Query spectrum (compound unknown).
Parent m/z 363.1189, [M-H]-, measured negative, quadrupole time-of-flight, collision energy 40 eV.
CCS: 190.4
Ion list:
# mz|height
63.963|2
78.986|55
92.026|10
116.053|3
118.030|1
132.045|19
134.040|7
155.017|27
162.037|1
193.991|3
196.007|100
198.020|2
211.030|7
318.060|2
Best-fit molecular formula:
C18H21FN2O3S
Write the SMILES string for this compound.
CN(C)C(CNC(=O)c1cccc(S(C)(=O)=O)c1)c1cccc(F)c1
